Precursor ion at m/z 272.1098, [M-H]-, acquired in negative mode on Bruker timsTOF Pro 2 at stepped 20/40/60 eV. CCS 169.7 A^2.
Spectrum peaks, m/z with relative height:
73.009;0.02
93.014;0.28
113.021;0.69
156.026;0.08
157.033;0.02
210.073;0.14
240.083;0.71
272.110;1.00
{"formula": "C13H17F2NO3", "smiles": "COCC(C)(CCO)NC(=O)c1ccc(F)c(F)c1"}
